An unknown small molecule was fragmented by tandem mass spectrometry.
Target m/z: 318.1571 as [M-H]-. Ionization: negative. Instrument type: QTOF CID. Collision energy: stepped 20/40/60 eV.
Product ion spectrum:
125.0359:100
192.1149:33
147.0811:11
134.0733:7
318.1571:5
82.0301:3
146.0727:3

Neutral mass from [M-H]-: 318.1571 + 1.0073 = 319.1644 Da.
20 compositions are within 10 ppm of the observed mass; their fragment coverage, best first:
C15H21N5O3 -0.2 ppm, 100%
C9H22N9O2P +3.0 ppm, 100%
C13H20F3N5O +7.5 ppm, 100%
Tie-break: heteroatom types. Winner C15H21N5O3 (-0.2 ppm, RDBE 8); runner-up C9H22N9O2P needs more element kinds.
Main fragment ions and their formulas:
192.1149 C10H14N3O-, loss of C5H6N2O2
134.0733 C7H8N3-, loss of C8H12N2O3
125.0359 C5H5N2O2-, loss of C10H15N3O
82.0301 C4H4NO-, loss of C11H16N4O2
Bond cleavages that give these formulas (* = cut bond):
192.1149 *Nc1ccc(N2CCOCC2)nc1C
125.0359 *C(=O)NC1(C(N)=O)CC1
82.0301 *C1(C(N)=O)CC1
These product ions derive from Cc1nc(N2CCOCC2)ccc1NC(=O)NC1(C(N)=O)CC1, molecular formula C15H21N5O3.
